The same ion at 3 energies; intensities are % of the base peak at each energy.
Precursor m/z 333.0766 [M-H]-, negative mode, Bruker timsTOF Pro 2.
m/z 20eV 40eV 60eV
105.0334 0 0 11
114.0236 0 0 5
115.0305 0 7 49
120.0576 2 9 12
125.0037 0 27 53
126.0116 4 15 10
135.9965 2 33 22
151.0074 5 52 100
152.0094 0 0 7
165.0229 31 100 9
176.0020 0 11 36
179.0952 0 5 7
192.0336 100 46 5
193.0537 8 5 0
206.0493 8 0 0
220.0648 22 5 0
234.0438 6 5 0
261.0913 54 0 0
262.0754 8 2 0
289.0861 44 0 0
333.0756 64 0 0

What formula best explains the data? C15H15ClN4O3. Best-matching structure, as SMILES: Cc1nn(-c2cccc(Cl)c2)nc1C(=O)N(CC(=O)O)C1CC1.
